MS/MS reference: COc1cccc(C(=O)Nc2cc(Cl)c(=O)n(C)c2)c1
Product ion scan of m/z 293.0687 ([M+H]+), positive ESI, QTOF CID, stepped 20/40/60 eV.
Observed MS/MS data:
293.069 100 C14H14ClN2O3+
135.045 24 C8H7O2+
77.039 24 C6H5+
107.050 22 C7H7O+
121.029 22 C7H5O2+
92.026 15
185.012 12 C7H6ClN2O2+
160.017 10
CCS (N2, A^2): 169.1
